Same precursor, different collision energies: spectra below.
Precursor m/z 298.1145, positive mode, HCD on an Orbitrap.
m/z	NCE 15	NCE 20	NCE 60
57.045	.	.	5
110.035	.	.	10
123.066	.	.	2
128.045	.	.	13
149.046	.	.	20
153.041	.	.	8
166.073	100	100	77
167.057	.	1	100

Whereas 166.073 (C6H8N5O+) is the most intense fragment under gentle conditions, 167.057 (C6H7N4O2+) prevails under harsh ones.
Which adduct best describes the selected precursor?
[M+H]+
Interpreted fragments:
167.057 C6H7N4O2+; 166.073 C6H8N5O+; 149.046 C6H5N4O+
Formula:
C11H15N5O5
Molecule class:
Nucleosides, nucleotides, and analogues / Purine nucleosides
Identified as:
N2-methyl-guanosine
Q: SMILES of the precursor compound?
CNc1nc(=O)c2ncn(C3OC(CO)C(O)C3O)c2[nH]1
